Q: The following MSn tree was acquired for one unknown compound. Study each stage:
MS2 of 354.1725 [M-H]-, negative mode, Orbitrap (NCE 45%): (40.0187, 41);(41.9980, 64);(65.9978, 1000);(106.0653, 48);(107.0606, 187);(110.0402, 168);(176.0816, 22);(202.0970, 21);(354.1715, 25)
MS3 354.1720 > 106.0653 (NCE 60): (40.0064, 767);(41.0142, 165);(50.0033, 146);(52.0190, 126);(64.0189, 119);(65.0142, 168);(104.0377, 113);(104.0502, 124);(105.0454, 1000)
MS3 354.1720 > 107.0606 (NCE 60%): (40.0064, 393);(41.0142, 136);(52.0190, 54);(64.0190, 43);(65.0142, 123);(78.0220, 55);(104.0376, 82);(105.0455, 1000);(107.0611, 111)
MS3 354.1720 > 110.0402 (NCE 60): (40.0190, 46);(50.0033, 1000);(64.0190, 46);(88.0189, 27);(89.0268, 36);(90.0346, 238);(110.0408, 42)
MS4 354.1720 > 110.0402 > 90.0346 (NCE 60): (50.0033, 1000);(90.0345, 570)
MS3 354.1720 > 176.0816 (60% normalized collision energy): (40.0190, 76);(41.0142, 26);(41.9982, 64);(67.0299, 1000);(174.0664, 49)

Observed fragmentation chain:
C19H21FN5O- -(C12H13FN4O)-> C7H8N-
C19H21FN5O- -(C13H14FN3O)-> C6H7N2-
C19H21FN5O- -(C13H16N4O)-> C6H5FN- -(FH)-> C6H4N-
C19H21FN5O- -(C10H11FN2)-> C9H10N3O-
Q: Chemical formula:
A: C19H22FN5O
Q: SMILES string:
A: N1C(=O)C(C#N)C2(CCCC2)N=C1N1CCN(c2ccccc2F)CC1
Q: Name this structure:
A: 7-[4-(2-fluorophenyl)-1-piperazinyl]-9-oxo-6,8-diazaspiro[4.5]dec-7-ene-10-carbonitrile
